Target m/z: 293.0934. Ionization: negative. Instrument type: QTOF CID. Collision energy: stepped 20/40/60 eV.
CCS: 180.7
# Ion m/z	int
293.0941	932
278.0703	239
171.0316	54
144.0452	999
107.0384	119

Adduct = [M-H]-
Formula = C17H14N2O3
Fragments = 278.0703 C16H10N2O3-; 144.0452 C9H6NO-; 107.0384 C6H5NO-
Rdbe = 12
Smiles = COc1ccc(NC(=O)c2c[nH]c(=O)c3ccccc23)cc1
